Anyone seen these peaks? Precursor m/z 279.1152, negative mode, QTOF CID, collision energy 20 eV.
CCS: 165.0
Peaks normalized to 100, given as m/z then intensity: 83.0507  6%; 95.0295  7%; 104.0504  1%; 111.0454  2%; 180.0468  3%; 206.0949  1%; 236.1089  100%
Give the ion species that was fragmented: [M-H]-
State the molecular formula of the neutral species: C14H17FN2O3
Neutral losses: CHNO (isocyanic acid) to 236.1089
Tentative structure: NC(=O)C(NC(=O)C1CCCCO1)c1ccc(F)cc1
